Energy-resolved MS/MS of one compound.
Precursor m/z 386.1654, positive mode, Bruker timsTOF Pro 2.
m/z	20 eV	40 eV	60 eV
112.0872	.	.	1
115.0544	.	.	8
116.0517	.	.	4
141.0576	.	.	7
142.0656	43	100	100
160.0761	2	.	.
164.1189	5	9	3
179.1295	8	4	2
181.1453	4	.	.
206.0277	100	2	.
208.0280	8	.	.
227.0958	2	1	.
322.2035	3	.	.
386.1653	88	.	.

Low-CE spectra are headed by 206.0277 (C10H8NO2S+); high-CE spectra are headed by 142.0656 (C10H8N+).
Name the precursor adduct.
[M+H]+
What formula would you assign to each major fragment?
206.0277 C10H8NO2S+; 142.0656 C10H8N+
Candidate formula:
C19H23N5O2S
SMILES:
CC(C)c1nc2n(n1)CCCC2NS(=O)(=O)Cc1cccc2cccnc12
What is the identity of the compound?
N-[2-(propan-2-yl)-5H,6H,7H,8H-[1,2,4]triazolo[1,5-a]pyridin-8-yl]-1-(quinolin-8-yl)methanesulfonamide
